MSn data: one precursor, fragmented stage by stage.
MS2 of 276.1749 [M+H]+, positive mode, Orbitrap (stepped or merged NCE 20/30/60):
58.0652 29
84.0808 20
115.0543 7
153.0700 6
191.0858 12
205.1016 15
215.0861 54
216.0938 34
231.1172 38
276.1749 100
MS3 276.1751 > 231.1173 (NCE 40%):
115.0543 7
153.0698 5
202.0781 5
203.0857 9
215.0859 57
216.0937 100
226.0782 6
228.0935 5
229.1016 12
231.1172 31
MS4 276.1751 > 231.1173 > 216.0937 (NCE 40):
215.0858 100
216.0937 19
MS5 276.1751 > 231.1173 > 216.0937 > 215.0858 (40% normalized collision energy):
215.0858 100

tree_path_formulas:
C20H22N+ -(C2H7N)-> C18H15+ -(CH3)-> C17H12+ -(H)-> C17H11+
Formula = C20H21N
Smiles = CN(C)CCC=C1c2ccccc2C=Cc2ccccc21
Name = cyclobenzaprine
